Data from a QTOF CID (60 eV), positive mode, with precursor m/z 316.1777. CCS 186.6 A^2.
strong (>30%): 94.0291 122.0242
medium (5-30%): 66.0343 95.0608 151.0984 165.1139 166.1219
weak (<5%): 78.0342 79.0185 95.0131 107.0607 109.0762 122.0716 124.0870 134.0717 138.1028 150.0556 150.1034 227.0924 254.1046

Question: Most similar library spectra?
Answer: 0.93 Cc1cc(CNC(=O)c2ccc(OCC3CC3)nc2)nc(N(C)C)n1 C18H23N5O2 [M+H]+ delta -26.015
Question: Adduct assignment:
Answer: [M+H]+
Question: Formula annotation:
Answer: C16H21N5O2
Question: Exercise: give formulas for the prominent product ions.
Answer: 151.0984 C7H11N4+, 122.0242 C6H4NO2+, 94.0291 C5H4NO+
Question: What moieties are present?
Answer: amide, pyridine, pyrimidine
Question: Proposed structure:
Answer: CCOc1ccc(C(=O)NCc2cc(C)nc(N(C)C)n2)cn1
Question: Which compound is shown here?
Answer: N-{[2-(dimethylamino)-6-methylpyrimidin-4-yl]methyl}-6-ethoxypyridine-3-carboxamide
